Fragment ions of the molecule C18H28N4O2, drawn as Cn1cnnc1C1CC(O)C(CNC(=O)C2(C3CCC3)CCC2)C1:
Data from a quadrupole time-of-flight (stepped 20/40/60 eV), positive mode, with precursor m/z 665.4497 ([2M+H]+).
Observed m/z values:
mz        I(rel)    assignment
=============================
109.101   23        C8H13+
162.103   46        C9H12N3+
179.129   36        C9H15N4+
180.114   27        C9H14N3O+
197.141   40        C9H17N4O+
315.219   84        C18H27N4O+
333.230   999       C18H29N4O2+
Collision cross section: 256.3
